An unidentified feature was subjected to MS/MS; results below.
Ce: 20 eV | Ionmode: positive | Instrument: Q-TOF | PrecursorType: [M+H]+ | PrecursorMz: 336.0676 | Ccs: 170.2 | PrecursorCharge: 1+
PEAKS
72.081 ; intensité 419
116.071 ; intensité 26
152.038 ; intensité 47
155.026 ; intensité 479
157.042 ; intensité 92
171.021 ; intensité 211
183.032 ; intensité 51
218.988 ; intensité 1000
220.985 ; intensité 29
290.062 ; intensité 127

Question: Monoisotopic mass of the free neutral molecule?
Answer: 335.0594
Question: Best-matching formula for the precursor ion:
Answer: C13H19ClNO5S+
Question: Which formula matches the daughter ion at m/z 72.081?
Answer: C4H10N+
Question: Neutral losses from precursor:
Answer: CH2O2 (formic acid (or H2O + CO)) to 290.062
Question: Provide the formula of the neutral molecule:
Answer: C13H18ClNO5S
Question: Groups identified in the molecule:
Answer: carboxylic acid; methoxy; sulfonamide; benzene ring; aryl chloride
Question: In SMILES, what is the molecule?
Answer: CCCN(CC(=O)O)S(=O)(=O)c1cc(Cl)c(OC)cc1C
